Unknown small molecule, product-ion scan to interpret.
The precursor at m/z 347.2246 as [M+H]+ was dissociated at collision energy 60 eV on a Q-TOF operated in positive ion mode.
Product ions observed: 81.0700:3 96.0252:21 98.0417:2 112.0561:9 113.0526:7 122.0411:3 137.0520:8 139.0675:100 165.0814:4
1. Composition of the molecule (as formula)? C19H27FN4O
2. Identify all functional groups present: aniline nitrogen, urea, pyridine, piperazine, aryl fluoride
3. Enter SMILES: O=C(NC1CCCC(C2CC2)C1)N1CCN(c2ccc(F)cn2)CC1
